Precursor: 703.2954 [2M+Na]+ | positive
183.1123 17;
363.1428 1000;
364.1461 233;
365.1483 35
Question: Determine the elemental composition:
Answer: C18H20N4O3
Question: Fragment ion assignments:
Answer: 363.1428 C18H20N4NaO3+
Question: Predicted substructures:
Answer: urea, benzene ring, piperidine, furan
Question: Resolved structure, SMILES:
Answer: CN(C)C(=O)N1CCC(c2nc(-c3cc4ccccc4o3)no2)CC1
Question: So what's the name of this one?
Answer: 4-[3-(1-benzofuran-2-yl)-1,2,4-oxadiazol-5-yl]-N,N-dimethylpiperidine-1-carboxamide
Question: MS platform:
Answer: Bruker timsTOF Pro 2
Question: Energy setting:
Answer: stepped 20/40/60 eV
Question: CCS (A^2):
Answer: 247.2
